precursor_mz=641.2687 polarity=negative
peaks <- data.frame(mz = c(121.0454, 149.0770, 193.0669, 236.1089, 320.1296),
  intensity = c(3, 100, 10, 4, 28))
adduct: [2M-H]-
formula: C17H20FNO4
fragments: 236.1089 C13H15FNO2-, 193.0669 C11H10FO2-, 149.0770 C10H10F-
rdbe: 8
smiles: O=C(O)CC1CN(C(=O)C2(c3cccc(F)c3)CCC2)CCO1
name: 2-{4-[1-(3-fluorophenyl)cyclobutanecarbonyl]morpholin-2-yl}acetic acid
instrument: Bruker timsTOF Pro 2
collision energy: 60 eV
ccs: 244.8
